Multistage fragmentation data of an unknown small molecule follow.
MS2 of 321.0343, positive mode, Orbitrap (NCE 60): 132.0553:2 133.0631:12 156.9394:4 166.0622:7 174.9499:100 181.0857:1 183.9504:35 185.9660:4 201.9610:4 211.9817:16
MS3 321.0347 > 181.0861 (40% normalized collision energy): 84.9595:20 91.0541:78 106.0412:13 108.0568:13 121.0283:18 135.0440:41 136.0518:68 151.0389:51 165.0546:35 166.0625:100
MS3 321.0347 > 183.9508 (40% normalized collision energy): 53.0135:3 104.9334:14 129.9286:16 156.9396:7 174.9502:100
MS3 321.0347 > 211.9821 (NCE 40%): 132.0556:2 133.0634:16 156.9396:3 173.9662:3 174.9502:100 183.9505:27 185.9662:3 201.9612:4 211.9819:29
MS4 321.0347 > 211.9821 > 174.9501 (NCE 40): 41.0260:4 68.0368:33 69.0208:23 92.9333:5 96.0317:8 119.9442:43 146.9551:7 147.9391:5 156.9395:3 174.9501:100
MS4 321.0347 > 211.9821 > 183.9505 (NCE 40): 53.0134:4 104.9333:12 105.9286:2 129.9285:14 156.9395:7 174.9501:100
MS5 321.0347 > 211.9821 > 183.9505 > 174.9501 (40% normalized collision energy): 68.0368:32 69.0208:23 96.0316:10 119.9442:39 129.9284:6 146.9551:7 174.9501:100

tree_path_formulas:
C13H14BrN4O+ -(C8H11NO)-> C5H3BrN3+
C13H14BrN4O+ -(C6H7NO)-> C7H7BrN3+ -(C2H4)-> C5H3BrN3+
Which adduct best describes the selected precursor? [M+H]+. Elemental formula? C13H13BrN4O. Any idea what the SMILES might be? Cc1cc(OC2CN(c3ncc(Br)cn3)C2)ccn1.
